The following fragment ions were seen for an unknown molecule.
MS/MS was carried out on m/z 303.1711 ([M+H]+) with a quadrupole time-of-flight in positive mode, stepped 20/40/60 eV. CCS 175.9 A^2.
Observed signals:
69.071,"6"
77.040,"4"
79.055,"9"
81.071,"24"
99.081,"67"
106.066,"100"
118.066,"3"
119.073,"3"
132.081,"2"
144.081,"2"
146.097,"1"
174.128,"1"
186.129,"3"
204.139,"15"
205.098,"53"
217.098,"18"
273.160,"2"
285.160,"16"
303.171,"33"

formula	C17H22N2O3
smiles	CC1COCCC1Nc1ccc(CC2CC(=O)NC2=O)cc1
